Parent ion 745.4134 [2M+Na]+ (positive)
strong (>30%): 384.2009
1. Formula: C18H27N5O3
2. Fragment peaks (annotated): 384.2009 C18H27N5NaO3+
3. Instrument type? Bruker timsTOF Pro 2
4. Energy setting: 40 eV
5. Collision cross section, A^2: 269.9
